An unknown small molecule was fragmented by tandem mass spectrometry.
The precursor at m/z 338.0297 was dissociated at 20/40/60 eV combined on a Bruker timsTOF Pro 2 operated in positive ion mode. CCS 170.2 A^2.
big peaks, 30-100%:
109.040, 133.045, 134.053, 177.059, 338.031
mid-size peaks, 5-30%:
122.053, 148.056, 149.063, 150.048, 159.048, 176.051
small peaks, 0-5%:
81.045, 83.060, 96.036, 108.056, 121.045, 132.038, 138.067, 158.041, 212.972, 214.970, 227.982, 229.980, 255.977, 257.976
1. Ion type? [M+H]+
2. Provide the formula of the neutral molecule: C14H13BrFN3O
3. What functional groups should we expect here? amide; benzene ring; pyrazole; aryl fluoride; aryl bromide
4. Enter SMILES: Cn1nccc1C(=O)N1CCc2c(Br)ccc(F)c2C1
